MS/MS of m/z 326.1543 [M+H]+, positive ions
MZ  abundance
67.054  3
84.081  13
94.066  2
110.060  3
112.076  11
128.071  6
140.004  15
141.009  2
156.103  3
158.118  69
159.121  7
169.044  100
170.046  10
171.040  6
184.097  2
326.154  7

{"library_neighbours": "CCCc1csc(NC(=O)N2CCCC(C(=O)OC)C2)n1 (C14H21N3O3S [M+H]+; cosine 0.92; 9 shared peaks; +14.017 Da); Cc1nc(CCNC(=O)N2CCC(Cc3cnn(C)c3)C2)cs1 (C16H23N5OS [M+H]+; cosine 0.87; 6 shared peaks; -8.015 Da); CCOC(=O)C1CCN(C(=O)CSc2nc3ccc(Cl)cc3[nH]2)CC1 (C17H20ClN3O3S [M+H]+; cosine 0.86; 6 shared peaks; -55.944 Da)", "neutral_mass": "325.1460", "candidate_formulas": "C12H24FN3O4S (-0.4 ppm), C10H18F3N7O2 (-1.2 ppm), C13H17F2N7O (+2.3 ppm), C15H23N3O3S (+3.1 ppm), C13H20FN7S (-4.5 ppm); 36 CHNOPSFCl formulas within 10 ppm", "formula": "C15H23N3O3S", "precursor_ion": "C15H24N3O3S+", "fragments": "169.044 C7H9N2OS+; 158.118 C8H16NO2+; 140.004 C5H4N2OS+; 112.076 C6H10NO+; 84.081 C5H10N+", "diagnostic_ions": "84.081 = tetrahydropyridinium (piperidine type)", "groups": "ester, urea, piperidine, thiazole", "smiles": "CCCc1csc(NC(=O)N2CCC(C(=O)OCC)CC2)n1", "instrument": "Bruker timsTOF Pro 2", "collision_energy": "stepped 20/40/60 eV", "ccs": "183.1"}
